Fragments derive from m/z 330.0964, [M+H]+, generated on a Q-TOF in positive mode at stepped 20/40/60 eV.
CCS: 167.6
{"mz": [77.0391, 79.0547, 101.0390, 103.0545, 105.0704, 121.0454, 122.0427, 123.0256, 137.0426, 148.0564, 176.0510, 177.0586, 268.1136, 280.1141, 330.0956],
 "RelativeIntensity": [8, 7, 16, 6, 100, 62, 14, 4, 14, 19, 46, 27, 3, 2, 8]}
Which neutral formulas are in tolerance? C18H16FNO2S (+1.7 ppm), C9H17ClFN5O5 (-3.3 ppm), C9H16FN3O9 (+6.3 ppm), C15H20FNO2S2 (-8.6 ppm); 66 CHNOPSFCl formulas within 10 ppm
Q: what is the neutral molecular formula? C18H16FNO2S
Assigned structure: O=S(Cc1cccc(C)c1)Cc1coc(-c2ccc(F)cc2)n1
